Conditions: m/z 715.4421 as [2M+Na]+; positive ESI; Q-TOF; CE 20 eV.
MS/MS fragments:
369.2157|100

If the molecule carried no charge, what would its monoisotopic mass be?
346.2256
Top-ranked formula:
C20H30N2O3
Which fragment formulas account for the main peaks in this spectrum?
369.2157 C20H30N2NaO3+
